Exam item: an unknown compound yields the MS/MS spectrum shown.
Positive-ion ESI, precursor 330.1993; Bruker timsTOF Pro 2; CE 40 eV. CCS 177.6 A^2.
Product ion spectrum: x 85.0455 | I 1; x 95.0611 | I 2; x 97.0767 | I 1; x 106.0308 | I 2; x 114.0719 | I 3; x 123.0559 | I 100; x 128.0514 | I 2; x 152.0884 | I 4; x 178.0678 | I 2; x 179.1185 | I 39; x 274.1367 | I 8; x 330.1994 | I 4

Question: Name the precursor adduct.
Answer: [M+H]+
Question: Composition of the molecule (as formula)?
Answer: C16H25F2N3O2
Question: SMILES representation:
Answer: CCc1c(C(=O)N2CCC(F)(F)C(CO)C2)cnn1CC(C)C
